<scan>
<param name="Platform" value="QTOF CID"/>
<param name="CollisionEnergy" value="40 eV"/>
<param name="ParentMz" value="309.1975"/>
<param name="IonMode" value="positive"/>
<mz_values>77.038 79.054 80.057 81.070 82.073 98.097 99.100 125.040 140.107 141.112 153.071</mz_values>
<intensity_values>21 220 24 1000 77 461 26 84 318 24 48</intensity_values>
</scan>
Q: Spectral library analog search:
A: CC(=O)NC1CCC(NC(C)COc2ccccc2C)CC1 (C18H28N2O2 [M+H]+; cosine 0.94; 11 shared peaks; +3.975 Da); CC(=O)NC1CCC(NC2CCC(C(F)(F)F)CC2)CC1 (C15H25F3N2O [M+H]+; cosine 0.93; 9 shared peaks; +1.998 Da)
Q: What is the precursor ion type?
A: [M+H]+
Q: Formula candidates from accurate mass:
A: C17H25FN2O2 (+0.7 ppm), C12H26ClFN6 (+3.5 ppm), C20H24N2O (+4.4 ppm), C9H24N8O4 (-5.9 ppm); 15 CHNOPSFCl formulas within 10 ppm
Q: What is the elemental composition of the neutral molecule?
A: C17H25FN2O2
Q: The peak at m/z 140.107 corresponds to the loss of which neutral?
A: C9H12FNO
Q: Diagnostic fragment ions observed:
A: 77.038 = phenyl
Q: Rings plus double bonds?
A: 6
Q: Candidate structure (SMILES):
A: N(C(C)=O)C1CCC(NC(C)COc2ccc(F)cc2)CC1
